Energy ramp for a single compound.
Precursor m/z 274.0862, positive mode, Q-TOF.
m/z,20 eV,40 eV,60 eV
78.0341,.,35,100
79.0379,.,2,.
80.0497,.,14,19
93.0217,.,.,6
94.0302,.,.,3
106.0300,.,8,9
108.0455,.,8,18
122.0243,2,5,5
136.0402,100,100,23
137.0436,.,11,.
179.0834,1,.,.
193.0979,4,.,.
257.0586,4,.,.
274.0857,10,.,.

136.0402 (C7H6NO2+) is most intense at low collision energy but is overtaken by 78.0341 (C5H4N+) at high collision energy.
How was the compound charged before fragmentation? [M+H]+
What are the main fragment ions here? 136.0402 C7H6NO2+, 108.0455 C6H6NO+, 80.0497 C5H6N+, 78.0341 C5H4N+
What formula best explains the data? C10H15N3O4S
Resolved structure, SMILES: COc1ncccc1C(=O)NCC(C)S(N)(=O)=O
